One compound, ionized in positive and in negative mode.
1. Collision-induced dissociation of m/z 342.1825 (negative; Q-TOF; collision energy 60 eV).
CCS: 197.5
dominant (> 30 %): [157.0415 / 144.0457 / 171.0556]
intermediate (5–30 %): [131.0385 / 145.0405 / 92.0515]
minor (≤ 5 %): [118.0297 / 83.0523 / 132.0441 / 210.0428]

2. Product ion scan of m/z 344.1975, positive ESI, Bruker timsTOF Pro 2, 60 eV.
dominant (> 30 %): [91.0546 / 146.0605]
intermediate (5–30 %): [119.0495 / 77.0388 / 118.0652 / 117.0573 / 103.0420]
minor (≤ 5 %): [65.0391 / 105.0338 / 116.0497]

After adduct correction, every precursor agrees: 343.1898 from 342.1825 as [M-H]-, 343.1902 from 344.1975 as [M+H]+.
FORMULA: C19H25N3O3
FRAGMENTS: from the [M+H]+ precursor, 146.0605 C9H8NO+, 119.0495 C8H7O+, 118.0652 C8H8N+, 91.0546 C7H7+, 77.0388 C6H5+
SMILES: c1(OC)ccc(CN2CCC(C(O)C(=O)NC3CC3)CC2)cc1C#N
NAME: 2-{1-[(3-cyano-4-methoxyphenyl)methyl]piperidin-4-yl}-N-cyclopropyl-2-hydroxyacetamide
